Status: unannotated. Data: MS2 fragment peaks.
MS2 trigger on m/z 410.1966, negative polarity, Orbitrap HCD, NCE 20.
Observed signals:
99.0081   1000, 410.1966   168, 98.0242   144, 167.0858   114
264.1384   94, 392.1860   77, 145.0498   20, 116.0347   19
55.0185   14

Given [M-H]-, one obtains M = 410.1966 + 1.0073 = 411.2039 Da.
Entry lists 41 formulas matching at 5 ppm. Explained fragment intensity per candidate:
C16H33N3O7S -0.1 ppm, 100%
C14H27F2N7O5 -0.7 ppm, 100%
C24H29NO5 -1.7 ppm, 100%
Parsimony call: C24H29NO5 (-1.7 ppm, RDBE 11) beats C16H33N3O7S, which covers the fragments equally but needs more heteroatom kinds.
Main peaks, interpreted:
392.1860 C24H26NO4-, loss of water (H2O)
264.1384 C18H18NO-, loss of C6H10O4
167.0858 C13H11-, loss of C11H17NO5
99.0081 C4H3O3-, loss of C20H25NO2
98.0242 C4H4NO2-, loss of C20H24O3
Everything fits Sacubitril, C24H29NO5, SMILES CCOC(=O)C(C)CC(Cc1ccc(-c2ccccc2)cc1)NC(=O)CCC(=O)O.
Based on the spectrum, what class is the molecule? Biphenyls and derivatives
